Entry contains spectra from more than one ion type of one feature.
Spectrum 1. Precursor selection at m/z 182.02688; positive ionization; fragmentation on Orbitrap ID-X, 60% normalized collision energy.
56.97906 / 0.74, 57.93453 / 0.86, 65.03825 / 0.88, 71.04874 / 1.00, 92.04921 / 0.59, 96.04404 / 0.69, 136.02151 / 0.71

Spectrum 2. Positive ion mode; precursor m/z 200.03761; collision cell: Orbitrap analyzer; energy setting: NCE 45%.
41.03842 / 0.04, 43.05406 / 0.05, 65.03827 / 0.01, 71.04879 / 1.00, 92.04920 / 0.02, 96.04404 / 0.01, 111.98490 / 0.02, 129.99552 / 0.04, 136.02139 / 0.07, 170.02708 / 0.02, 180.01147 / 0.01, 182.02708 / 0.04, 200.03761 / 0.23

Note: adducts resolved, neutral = 199.0302 from 182.02688 as [M+H-H2O]+; 199.0303 from 200.03761 as [M+H]+.
1. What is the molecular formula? C8H9NO3S
2. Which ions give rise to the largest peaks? from the [M+H]+ precursor, 182.02708 C8H8NO2S+; 136.02139 C7H6NS+; 129.99552 C4H4NO2S+; 71.04879 C4H7O+; 43.05406 C3H7+
3. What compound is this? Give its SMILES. O=C(O)c1csc(C2CCCO2)n1
